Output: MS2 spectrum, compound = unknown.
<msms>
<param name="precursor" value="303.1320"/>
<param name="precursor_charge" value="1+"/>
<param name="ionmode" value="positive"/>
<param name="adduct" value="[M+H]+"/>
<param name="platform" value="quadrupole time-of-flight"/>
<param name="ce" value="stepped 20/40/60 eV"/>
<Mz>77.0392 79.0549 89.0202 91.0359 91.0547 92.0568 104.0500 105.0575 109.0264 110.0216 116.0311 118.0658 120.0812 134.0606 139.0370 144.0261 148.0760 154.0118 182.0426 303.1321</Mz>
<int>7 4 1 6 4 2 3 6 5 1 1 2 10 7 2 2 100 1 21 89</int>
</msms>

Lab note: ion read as [M+H]+, so M = 303.1320 - 1.0073 = 302.1247 Da.
Accurate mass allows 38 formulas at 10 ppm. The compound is C14H17F3N2O2 (+1.7 ppm, 6 rings plus double bonds).
Taking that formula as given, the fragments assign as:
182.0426 C6H7F3NO2+, loss of C8H11N
148.0760 C9H10NO+, loss of C5H8F3NO
134.0606 C8H8NO+, loss of C6H10F3NO
120.0812 C8H10N+, loss of C6H8F3NO2
105.0575 C7H7N+, loss of C7H11F3NO2
Formula C14H17F3N2O2 - structure CN(C)c1ccc(C(=O)N2CCC(O)(C(F)(F)F)C2)cc1.
